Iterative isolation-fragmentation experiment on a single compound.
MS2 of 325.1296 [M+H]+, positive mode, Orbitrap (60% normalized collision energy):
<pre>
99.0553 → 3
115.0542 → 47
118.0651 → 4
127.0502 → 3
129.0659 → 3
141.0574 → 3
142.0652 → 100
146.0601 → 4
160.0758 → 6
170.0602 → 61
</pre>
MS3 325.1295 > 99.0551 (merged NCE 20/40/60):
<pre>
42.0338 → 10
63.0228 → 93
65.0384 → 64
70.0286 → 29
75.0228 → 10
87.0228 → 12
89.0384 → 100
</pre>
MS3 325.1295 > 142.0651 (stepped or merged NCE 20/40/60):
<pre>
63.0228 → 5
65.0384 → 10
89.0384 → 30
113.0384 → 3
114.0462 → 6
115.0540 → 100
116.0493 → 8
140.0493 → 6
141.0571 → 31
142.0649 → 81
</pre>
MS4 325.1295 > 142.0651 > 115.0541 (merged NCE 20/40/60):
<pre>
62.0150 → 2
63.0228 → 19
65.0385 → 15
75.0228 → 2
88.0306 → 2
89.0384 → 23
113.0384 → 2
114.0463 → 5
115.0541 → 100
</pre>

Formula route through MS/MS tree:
C17H17N4O3+ -(C13H10N2O2)-> C4H7N2O+
C17H17N4O3+ -(C7H9N3O3)-> C10H8N+ -(CHN)-> C9H7+
Neutral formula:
C17H16N4O3
Structural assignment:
O=C(c1ccc(-n2cccc2)cc1)N1CC(N2C(=O)CNC2=O)C1
